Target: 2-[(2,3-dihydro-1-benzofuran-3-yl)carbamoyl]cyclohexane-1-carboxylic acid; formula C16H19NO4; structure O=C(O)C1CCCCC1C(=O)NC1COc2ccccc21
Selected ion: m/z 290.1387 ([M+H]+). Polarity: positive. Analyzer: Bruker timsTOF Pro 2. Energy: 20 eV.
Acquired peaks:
M/Z	RA
172.0970	5.5
155.0702	23.8
154.0869	100.0
127.0751	8.2
126.0925	18.5
119.0507	26.7
109.0629	2.2
91.0554	3.1
Collision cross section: 240.2
